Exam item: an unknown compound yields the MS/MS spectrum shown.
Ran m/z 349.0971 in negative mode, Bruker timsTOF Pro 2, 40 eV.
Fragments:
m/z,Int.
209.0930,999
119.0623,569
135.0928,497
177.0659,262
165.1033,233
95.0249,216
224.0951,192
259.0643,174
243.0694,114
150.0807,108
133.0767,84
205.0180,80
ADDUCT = [M-H]-
NEUTRAL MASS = 350.1033
PRECURSOR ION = C17H18ClN2O4-
FRAGMENTS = 209.0930 C10H13N2O3-; 177.0659 C9H9N2O2-; 165.1033 C9H13N2O-; 135.0928 C8H11N2-; 119.0623 C7H7N2-
FORMULA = C17H19ClN2O4
RDBE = 9
GROUPS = carboxylic acid, methoxy, benzene ring, pyrazole, aryl chloride
SMILES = COc1cc(Cl)ccc1Cn1cc(C2OCCCC2C(=O)O)cn1
